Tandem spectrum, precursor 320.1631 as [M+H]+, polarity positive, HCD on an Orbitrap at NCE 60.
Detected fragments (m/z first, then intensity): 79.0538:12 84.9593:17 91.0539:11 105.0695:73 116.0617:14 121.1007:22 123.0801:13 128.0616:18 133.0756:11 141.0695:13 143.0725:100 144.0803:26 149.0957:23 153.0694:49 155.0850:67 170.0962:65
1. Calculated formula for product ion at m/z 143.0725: C10H9N+
2. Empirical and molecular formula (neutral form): C21H21NO2
3. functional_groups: amide; benzene ring
4. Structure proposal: c1cc(NC(=O)C(C)Oc2ccc(C)cc2C)cc2ccccc12
